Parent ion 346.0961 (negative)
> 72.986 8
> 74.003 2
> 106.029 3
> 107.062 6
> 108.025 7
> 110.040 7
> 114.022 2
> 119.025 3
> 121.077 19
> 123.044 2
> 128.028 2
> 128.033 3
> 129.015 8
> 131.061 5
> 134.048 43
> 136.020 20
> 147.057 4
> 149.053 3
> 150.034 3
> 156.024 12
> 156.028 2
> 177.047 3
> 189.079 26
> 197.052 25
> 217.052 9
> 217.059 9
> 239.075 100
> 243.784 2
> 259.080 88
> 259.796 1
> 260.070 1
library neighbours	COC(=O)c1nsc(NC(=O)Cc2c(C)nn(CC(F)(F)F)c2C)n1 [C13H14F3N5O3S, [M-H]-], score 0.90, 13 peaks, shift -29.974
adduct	[M-H]-
formula	C13H16F3N5OS
precursor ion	C13H15F3N5OS-
smiles	CCc1nnc(NC(=O)Cc2c(C)nn(CC(F)(F)F)c2C)s1
instrument	Bruker timsTOF Pro 2
collision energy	60 eV
ccs	193.7
